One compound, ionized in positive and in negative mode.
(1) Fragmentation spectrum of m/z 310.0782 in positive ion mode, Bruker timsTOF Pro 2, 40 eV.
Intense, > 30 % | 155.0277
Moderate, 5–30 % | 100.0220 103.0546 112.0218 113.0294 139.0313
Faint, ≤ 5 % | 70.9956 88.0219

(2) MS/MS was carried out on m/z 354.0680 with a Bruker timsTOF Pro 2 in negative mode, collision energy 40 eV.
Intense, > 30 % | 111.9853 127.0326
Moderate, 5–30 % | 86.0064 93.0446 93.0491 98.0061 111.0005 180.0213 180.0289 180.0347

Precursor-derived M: 309.0709 from 310.0782 as [M+H]+, 309.0698 from 354.0680 as [M+HCOO]-.
1. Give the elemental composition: C14H16ClN3OS
2. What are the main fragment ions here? from the [M+H]+ precursor, 155.0277 C6H7N2OS+, 139.0313 C8H8Cl+, 113.0294 C5H7NS+, 112.0218 C5H6NS+, 100.0220 C4H6NS+
3. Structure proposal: Cc1ncc(CNC(=O)NC(C)c2ccc(Cl)cc2)s1
